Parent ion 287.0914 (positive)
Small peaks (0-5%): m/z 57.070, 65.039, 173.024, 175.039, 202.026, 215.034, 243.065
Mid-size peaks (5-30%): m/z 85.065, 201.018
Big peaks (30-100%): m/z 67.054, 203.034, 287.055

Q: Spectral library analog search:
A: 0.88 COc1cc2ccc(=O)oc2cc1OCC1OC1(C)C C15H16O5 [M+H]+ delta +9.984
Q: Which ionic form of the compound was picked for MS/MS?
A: [M+H-H2O]+
Q: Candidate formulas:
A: C16H16O6 (0.0 ppm), C11H19F3O4S (-3.0 ppm), C9H22ClFN4S2 (-3.8 ppm), C17H17FO2S (+4.5 ppm); 30 CHNOPSFCl formulas within 5 ppm
Q: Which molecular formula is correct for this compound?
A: C16H16O6
Q: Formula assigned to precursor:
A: C16H15O5+
Q: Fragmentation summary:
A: 203.034 C11H7O4+, 85.065 C5H9O+, 67.054 C5H7+
Q: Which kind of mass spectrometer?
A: Orbitrap ID-X
Q: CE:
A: NCE 30
